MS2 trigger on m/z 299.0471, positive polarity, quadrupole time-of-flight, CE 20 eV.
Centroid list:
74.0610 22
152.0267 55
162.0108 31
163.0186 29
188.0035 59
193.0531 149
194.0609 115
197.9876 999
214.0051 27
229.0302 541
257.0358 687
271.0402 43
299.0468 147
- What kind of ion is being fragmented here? [M+H]+
- Candidate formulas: C17H11ClO3 (+0.5 ppm), C12H12Cl2N4O (+3.4 ppm), C13H9F3N2OS (+3.5 ppm), C10H10N4O5S (+8.8 ppm); 66 CHNOPSFCl formulas within 10 ppm
- Formula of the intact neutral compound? C12H12Cl2N4O
- What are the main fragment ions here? 257.0358 C10H11Cl2N4+
- Characteristic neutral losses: C2H2O (ketene) to 257.0358
- Connectivity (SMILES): CC(=O)N(C)Cc1cn(-c2cccc(Cl)c2Cl)nn1
